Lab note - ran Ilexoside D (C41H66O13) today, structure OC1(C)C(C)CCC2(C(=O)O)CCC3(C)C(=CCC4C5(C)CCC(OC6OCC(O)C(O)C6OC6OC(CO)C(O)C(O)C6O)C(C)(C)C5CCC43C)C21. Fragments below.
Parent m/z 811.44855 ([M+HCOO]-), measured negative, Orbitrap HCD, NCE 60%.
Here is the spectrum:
intense [over 30%]:
59.01323 [C2H3O2-], 71.01318 [C3H3O2-], 73.02883 [C3H5O2-], 85.02882 [C4H5O2-], 101.02372 [C4H5O3-], 113.02370 [C5H5O3-]
moderate [5 to 30%]:
55.01827 [C3H3O-], 57.03406 [C3H5O-], 83.01318 [C4H3O2-], 89.02375 [C3H5O3-], 95.01308 [C5H3O2-], 99.00813 [C4H3O3-], 603.39227
faint [up to 5%]:
161.04421 [C6H9O5-], 471.34821
